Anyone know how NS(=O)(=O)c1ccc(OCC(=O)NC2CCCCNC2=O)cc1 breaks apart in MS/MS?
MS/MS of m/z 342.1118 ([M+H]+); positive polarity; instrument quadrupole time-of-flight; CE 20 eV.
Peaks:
MZ	I
84.081	6
141.104	2
169.098	100
297.091	42
299.091	4
324.103	8
325.086	95
327.083	8
342.112	34
CCS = 171.0
